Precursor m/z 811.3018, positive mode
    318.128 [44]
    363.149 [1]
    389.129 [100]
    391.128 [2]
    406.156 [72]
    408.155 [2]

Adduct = [2M+H]+
Neutral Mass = 405.1471
Formula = C18H23N5O4S
Smiles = CC(C(=O)NC(N)=O)N1CCCN(S(=O)(=O)c2cccc3cnccc23)CC1
Instrument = Bruker timsTOF Pro 2
Collision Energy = stepped 20/40/60 eV
Ccs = 267.4
